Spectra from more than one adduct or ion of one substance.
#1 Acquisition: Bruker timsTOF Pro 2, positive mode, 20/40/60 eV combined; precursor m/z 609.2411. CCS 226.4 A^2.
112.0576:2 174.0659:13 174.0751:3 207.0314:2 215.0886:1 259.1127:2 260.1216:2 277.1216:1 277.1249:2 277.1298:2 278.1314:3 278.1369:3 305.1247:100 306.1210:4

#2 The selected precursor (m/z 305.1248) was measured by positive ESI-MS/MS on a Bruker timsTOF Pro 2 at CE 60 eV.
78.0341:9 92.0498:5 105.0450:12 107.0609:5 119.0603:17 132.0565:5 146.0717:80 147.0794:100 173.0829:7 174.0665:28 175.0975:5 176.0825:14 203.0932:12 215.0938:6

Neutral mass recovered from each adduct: 304.1169 from 609.2411 as [2M+H]+, 304.1175 from 305.1248 as [M+H]+.
Q: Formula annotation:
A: C14H16N4O4
Q: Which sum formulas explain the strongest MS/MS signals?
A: from the [M+H]+ precursor, 203.0932 C10H11N4O+; 176.0825 C9H10N3O+; 174.0665 C9H8N3O+; 146.0717 C8H8N3+; 78.0341 C5H4N+
Q: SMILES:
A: Cc1nn(C)c2ncc(C(=O)NC3CCOC3C(=O)O)cc12
